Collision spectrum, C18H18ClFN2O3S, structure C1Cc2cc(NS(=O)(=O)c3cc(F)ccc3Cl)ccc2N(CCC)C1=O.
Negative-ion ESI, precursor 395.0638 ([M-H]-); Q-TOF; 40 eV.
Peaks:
128.991 19 C6H3ClF-
144.986 5
160.064 19 C9H8N2O-
192.953 73 C6H3ClFO2S-
202.111 12 C12H14N2O-
203.119 42 C12H15N2O-
223.068 15
224.075 18 C11H14NO2S-
251.062 5
252.071 20 C12H14NO3S-
288.048 100
316.032 4
324.013 14
331.103 31
352.010 38 C15H10ClFN2O3S-
359.089 4 C18H16FN2O3S-
395.066 67 C18H17ClFN2O3S-
Ion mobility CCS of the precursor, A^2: 190.1
